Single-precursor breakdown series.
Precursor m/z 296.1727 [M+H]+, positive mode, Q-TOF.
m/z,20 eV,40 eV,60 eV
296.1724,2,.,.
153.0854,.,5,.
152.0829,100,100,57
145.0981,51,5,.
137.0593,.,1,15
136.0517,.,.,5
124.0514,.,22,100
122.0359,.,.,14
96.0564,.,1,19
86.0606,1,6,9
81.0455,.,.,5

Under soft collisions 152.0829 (C7H10N3O+) leads; under hard collisions 124.0514 (C5H6N3O+) leads.
Assign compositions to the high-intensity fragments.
152.0829 C7H10N3O+; 145.0981 C6H13N2O2+; 124.0514 C5H6N3O+; 122.0359 C5H4N3O+; 96.0564 C4H6N3+
Deduce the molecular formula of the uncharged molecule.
C13H21N5O3
What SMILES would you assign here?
CNC(=O)C1CN(C(=O)Nc2cc(CC)nn2C)CCO1
